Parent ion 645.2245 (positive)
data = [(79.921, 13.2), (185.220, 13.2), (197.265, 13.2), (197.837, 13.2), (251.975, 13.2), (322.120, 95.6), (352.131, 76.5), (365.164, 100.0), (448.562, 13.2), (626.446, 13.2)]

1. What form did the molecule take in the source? [2M+Na]+
2. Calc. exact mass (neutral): 311.1191
3. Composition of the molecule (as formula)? C15H21NO4S
4. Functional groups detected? carboxylic acid, amide, thiophene
5. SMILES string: CC1CCC(CCC(=O)NC(CC(=O)O)c2cccs2)O1
6. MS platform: Bruker timsTOF Pro 2
7. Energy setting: 60 eV
